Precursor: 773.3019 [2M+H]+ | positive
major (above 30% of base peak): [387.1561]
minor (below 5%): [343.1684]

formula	C20H22N2O6
precursor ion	C40H45N4O12+
fragments	387.1561 C20H23N2O6+
instrument	Bruker timsTOF Pro 2
collision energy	40 eV
ccs	278.1
